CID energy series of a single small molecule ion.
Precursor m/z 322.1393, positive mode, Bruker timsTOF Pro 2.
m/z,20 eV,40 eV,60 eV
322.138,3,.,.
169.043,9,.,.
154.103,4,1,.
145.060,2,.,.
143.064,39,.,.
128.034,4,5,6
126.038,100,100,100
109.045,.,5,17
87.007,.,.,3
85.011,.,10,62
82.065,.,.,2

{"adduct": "[M+H]+", "fragments": "143.064 C6H11N2S+; 126.038 C6H8NS+; 109.045 C7H6F+", "formula": "C16H20FN3OS", "smiles": "Cc1nc(C(C)NC(=O)NCCCc2cccc(F)c2)cs1"}
